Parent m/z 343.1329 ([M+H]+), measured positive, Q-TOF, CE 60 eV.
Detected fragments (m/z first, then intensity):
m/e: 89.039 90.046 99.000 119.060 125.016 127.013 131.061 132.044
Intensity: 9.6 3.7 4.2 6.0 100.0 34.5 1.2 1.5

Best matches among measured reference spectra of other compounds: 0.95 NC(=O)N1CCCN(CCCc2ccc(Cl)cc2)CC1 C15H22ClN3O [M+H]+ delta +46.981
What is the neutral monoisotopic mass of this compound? 342.1247
Which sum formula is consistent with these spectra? C18H19ClN4O
Formula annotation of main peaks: 125.016 C7H6Cl+; 119.060 C7H7N2+; 90.046 C7H6+; 89.039 C7H5+
What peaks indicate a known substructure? 125.016 = chlorobenzyl
Which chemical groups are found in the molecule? urea; benzene ring; imidazole; aryl chloride
Inferred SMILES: O=C(NCCCn1cnc2ccccc21)NCc1ccccc1Cl
Which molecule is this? 3-[3-(1H-1,3-benzodiazol-1-yl)propyl]-1-[(2-chlorophenyl)methyl]urea
